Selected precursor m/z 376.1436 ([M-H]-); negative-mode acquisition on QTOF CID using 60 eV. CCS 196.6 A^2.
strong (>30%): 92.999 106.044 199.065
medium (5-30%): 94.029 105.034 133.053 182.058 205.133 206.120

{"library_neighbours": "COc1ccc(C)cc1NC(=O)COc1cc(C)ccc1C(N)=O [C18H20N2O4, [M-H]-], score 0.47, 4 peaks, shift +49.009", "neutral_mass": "377.1506", "candidate_formulas": "C19H24ClN3O3 (+0.7 ppm), C13H28FNO8S (-2.9 ppm), C15H22F3N5OS (+3.1 ppm), C14H21F6N3O2 (-7.7 ppm); 93 CHNOPSFCl formulas within 10 ppm", "formula": "C19H24ClN3O3", "precursor_ion": "C19H23ClN3O3-", "rdbe": "9", "smiles": "CCN(CC)C(=O)Cc1ccc(NC(=O)CCc2c(C)noc2Cl)cc1"}
